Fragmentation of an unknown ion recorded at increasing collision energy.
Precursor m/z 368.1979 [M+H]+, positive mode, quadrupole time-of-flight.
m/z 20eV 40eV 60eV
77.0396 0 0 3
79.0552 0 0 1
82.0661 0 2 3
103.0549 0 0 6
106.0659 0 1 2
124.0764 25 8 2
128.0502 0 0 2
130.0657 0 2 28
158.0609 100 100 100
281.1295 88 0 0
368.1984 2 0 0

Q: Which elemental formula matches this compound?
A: C21H25N3O3
Q: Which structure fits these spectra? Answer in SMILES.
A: Cc1ccc(C(CNC(=O)c2c(C)[nH]c3ccccc23)N2CCOCC2)o1
